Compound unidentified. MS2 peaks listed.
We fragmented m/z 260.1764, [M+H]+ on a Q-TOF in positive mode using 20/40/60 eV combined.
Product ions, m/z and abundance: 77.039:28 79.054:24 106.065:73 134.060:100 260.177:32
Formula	C15H21N3O
Smiles	Cc1ccc(C(=O)N(C2CC2)C2CCNC2)c(C)n1
